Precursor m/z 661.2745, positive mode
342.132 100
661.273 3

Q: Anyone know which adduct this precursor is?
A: [2M+Na]+
Q: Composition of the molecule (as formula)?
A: C17H21NO5
Q: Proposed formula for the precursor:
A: C34H42N2NaO10+
Q: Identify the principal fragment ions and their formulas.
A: 342.132 C17H21NNaO5+
Q: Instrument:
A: Bruker timsTOF Pro 2
Q: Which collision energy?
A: 20 eV
Q: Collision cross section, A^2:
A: 255.5
